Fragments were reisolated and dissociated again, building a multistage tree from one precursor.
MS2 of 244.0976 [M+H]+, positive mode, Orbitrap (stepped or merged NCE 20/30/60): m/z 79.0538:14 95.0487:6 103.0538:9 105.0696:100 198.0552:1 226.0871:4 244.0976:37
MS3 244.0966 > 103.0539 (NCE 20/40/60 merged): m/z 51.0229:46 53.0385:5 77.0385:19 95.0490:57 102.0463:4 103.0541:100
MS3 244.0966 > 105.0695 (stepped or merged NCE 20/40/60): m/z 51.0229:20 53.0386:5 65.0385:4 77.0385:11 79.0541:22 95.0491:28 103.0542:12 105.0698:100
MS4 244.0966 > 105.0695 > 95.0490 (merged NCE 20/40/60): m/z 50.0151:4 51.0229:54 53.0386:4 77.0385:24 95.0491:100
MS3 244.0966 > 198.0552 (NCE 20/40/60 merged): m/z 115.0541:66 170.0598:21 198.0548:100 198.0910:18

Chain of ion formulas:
C14H14NO3+ -(C6H7NO3)-> C8H7+
C14H14NO3+ -(C6H5NO3)-> C8H9+
C14H14NO3+ -(C2H6O)-> C12H8NO2+
{"formula": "C14H13NO3", "smiles": "Cc1cccc(Cn2cccc(C(=O)O)c2=O)c1"}
